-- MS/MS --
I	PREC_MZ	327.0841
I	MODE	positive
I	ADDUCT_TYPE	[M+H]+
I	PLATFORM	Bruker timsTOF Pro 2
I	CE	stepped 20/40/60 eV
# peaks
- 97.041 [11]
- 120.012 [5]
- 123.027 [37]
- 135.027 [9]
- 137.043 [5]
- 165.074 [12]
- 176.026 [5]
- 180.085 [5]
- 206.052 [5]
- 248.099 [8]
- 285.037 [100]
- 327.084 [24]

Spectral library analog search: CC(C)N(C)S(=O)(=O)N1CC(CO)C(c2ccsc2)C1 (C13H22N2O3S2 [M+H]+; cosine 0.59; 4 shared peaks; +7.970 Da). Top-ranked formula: C14H18N2O3S2. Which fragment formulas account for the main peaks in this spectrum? 285.037 C11H13N2O3S2+, 165.074 C10H13S+, 135.027 C8H7S+, 123.027 C7H7S+, 97.041 C4H5N2O+. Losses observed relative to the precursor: C3H6 (propene) to 285.037. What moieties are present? sulfone, thioether, benzene ring. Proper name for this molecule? 3-(methanesulfonylmethyl)-5-({[4-(propan-2-yl)phenyl]sulfanyl}methyl)-1,2,4-oxadiazole. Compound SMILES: CC(C)c1ccc(SCc2nc(CS(C)(=O)=O)no2)cc1.
